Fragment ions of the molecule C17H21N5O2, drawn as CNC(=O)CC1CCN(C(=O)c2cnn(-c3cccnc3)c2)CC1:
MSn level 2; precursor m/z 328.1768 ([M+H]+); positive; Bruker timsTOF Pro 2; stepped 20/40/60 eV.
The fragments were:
# tall (over 30%)
172.0514 [C9H6N3O+]
# medium (5 to 30%)
117.0457 [C7H5N2+] 139.1239 [C8H15N2+] 328.1774 [C17H22N5O2+]
# short (up to 5%)
144.0565 [C8H6N3+]
Collision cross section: 182.9
